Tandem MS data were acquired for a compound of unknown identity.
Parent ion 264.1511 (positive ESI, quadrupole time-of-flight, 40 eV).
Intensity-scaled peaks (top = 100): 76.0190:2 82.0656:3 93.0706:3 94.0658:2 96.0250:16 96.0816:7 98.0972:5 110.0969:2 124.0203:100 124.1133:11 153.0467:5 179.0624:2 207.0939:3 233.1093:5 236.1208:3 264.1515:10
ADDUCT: [M+H]+
FORMULA: C14H18FN3O
SMILES: O=C(c1ccncc1F)N1CCC2CCC(C1)N2C
